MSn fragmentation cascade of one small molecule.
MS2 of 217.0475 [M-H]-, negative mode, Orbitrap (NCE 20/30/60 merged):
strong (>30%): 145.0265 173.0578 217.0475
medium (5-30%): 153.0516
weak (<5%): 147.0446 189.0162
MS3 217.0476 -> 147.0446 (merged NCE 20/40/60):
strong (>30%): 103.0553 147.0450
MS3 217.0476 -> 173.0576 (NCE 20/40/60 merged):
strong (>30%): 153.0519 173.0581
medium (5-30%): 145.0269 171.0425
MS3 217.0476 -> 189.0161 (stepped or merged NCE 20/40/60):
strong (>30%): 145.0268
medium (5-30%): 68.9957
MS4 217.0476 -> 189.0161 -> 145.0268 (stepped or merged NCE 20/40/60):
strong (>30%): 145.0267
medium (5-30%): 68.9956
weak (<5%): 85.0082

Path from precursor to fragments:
C10H8F3O2- -(CHF3)-> C9H7O2-
C10H8F3O2- -(CO2)-> C9H8F3-
C10H8F3O2- -(C2H4)-> C8H4F3O2- -(CO2)-> C7H4F3-
{"formula": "C10H9F3O2", "smiles": "O=C(O)CCc1cccc(C(F)(F)F)c1"}
